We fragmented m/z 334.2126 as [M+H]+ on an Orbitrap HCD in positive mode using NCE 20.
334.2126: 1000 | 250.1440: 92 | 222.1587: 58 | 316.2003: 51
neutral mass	333.2052
formula	C18H27N3O3
fragments	316.2003 C18H26N3O2+; 222.1587 C12H20N3O+
neutral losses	H2O (water) to 316.2003
groups	carboxylic acid; tertiary amine; pyrrolidine
smiles	CC(C)c1noc(C23CCCC2CN(CC2(CC(=O)O)CC2)C3)n1
